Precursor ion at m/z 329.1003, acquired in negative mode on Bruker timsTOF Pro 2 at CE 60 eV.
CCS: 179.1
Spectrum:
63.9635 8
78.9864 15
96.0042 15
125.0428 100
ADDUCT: [M-H]-
FORMULA: C14H22N2O3S2
FRAGMENTS: 96.0042 C5H4S-; 78.9864 CH3O2S-; 63.9635 O2S-
SMILES: CC(C)(CNC(=O)c1scnc1C1CCCC1)S(C)(=O)=O
